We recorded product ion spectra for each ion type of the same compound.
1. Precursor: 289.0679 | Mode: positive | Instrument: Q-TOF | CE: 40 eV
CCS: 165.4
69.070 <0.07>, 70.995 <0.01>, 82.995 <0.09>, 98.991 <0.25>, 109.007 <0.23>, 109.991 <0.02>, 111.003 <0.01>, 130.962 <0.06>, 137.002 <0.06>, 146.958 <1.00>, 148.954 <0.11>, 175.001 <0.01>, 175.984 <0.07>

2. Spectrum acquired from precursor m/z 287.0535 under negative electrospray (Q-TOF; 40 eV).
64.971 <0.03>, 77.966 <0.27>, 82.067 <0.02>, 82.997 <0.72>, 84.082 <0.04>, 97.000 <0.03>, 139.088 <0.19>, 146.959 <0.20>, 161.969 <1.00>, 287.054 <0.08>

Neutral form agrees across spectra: 288.0606 from 289.0679 as [M+H]+; 288.0608 from 287.0535 as [M-H]-.
1. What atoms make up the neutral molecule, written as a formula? C11H16N2O3S2
2. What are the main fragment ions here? from the [M-H]- precursor, 161.969 C4H4NO2S2-, 146.959 C4H3O2S2-, 139.088 C7H11N2O-, 82.997 C4H3S-, 77.966 NO2S-
3. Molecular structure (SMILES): O=C(CNS(=O)(=O)c1cccs1)NC1CCCC1
4. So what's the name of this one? N-cyclopentyl-2-(thiophene-2-sulfonamido)acetamide
